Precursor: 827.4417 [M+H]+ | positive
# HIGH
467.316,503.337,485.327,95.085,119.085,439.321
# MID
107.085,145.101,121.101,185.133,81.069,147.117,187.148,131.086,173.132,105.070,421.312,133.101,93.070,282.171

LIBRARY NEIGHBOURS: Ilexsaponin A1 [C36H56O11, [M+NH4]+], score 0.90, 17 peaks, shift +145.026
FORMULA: C42H66O16
RDBE: 10
CLASS: Lipids and lipid-like molecules > Prenol lipids > Triterpenoids
GROUPS: carboxylic acid, ester, alcohol, glycoside
NAME: 6-O-Hexopyranosyl-1-O-(3,19,23-trihydroxy-23,28-dioxoolean-12-en-28-yl)hexopyranose
SMILES: CC1(C)CCC2(C(=O)OC3OC(COC4OC(CO)C(O)C(O)C4O)C(O)C(O)C3O)CCC3(C)C(=CCC4C5(C)CCC(O)C(C)(C(=O)O)C5CCC43C)C2C1O
INSTRUMENT: Orbitrap ID-X
COLLISION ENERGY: stepped or merged NCE 15/20/60
